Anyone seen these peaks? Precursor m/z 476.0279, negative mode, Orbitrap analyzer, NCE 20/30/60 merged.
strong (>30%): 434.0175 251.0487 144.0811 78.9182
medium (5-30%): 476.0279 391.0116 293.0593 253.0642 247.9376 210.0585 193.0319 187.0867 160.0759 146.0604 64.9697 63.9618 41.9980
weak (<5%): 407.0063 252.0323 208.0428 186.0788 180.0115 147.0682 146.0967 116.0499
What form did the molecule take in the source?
[M-H]-
What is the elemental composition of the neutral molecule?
C20H20BrN3O4S
Write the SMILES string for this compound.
CC(=O)Nc1onc(C)c1-c1ccc(C)c(S(=O)(=O)NCc2ccc(Br)cc2)c1
What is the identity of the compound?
N-[4-(3-{[(4-BROMOPHENYL)METHYL]SULFAMOYL}-4-METHYLPHENYL)-3-METHYL-1,2-OXAZOL-5-YL]ACETAMIDE
